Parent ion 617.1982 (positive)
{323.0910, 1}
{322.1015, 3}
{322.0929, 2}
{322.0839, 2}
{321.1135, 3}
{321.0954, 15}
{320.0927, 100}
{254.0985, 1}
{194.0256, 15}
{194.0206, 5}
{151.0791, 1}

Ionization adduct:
[2M+Na]+
Identify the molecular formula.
C14H19NO4S
Detected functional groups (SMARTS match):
carboxylic acid; sulfonamide; benzene ring
Which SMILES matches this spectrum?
c1cc(C)ccc1S(=O)(=O)NC1(C(=O)O)CCCCC1
Instrument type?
Bruker timsTOF Pro 2
CE:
20/40/60 eV combined
Collision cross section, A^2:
244.8
